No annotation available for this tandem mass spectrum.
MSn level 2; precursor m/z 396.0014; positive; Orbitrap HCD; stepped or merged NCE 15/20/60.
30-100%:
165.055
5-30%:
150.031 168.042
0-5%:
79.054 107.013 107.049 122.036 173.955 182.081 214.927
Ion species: [M+H]+. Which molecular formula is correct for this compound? C15H14BrN3O3S. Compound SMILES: COc1cccc(OC)c1C(=O)NC(=S)Nc1ccc(Br)cn1. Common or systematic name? N-[(5-bromopyridin-2-yl)carbamothioyl]-2,6-dimethoxybenzamide.
